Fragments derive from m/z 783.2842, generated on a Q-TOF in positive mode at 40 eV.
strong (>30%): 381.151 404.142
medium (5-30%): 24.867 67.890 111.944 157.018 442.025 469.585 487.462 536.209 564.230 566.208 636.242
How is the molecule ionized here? [2M+Na]+
Give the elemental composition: C20H20N4O4
Formula, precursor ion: C40H40N8NaO8+
